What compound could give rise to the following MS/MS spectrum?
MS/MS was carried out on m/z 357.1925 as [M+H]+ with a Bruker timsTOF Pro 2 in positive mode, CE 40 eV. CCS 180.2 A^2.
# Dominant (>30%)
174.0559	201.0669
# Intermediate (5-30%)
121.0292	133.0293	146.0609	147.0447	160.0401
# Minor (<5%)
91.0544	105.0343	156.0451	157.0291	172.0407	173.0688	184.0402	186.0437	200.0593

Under [M+H]+, neutral M equals 357.1925 - 1.0073 = 356.1852 Da.
There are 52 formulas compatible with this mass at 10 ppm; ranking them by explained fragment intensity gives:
C19H24N4O3 +1.1 ppm, 100%
C16H25FN4O4 -2.1 ppm, 100%
C12H24N10OS -0.9 ppm, 99%
Coverage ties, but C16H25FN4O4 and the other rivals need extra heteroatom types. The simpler C19H24N4O3 is right (+1.1 ppm; RDBE 10).
How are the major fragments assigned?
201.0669 C11H9N2O2+, loss of C8H16N2O
174.0559 C10H8NO2+, loss of C9H17N3O
160.0401 C9H6NO2+, loss of C10H19N3O
147.0447 C9H7O2+, loss of C10H18N4O
146.0609 C9H8NO+, loss of C10H17N3O2
133.0293 C8H5O2+, loss of C11H20N4O
121.0292 C7H5O2+, loss of C12H20N4O
Top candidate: 1-{2-[(1-methyl-1H-pyrazol-4-yl)oxy]benzoyl}-4-(oxolan-3-yl)piperazine, C19H24N4O3, SMILES Cn1cc(Oc2ccccc2C(=O)N2CCN(C3CCOC3)CC2)cn1
